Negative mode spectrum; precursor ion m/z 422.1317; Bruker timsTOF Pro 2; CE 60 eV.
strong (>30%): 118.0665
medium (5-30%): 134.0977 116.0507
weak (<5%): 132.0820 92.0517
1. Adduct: [M-H]-
2. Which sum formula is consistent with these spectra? C20H26ClN3O3S
3. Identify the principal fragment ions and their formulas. 134.0977 C9H12N-, 118.0665 C8H8N-, 116.0507 C8H6N-
4. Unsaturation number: 9
5. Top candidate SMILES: CCN(CC)S(=O)(=O)c1cc(NC(=O)C(c2ccncc2)C(C)C)ccc1Cl
